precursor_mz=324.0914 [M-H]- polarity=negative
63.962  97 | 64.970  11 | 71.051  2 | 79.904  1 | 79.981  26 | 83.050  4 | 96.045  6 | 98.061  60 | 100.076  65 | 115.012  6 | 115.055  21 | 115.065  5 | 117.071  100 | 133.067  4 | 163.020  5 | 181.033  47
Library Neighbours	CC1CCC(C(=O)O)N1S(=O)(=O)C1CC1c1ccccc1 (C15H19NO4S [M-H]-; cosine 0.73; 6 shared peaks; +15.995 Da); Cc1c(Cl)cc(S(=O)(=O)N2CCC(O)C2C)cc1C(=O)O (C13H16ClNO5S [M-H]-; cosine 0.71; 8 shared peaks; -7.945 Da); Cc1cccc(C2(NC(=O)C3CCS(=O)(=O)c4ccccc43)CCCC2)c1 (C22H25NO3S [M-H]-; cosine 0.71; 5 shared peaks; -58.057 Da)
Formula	C15H19NO5S
Precursor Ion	C15H18NO5S-
Fragments	181.033 C9H9O2S-; 117.071 C9H9-; 100.076 C5H10NO-; 98.061 C5H8NO-; 63.962 O2S-
Name	rac-2-(oxolan-2-yl)-2-[(1R,2S)-2-phenylcyclopropanesulfonamido]acetic acid
Smiles	O=C(O)C(NS(=O)(=O)C1CC1c1ccccc1)C1CCCO1
Instrument	Bruker timsTOF Pro 2
Collision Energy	60 eV
Ccs	174.4
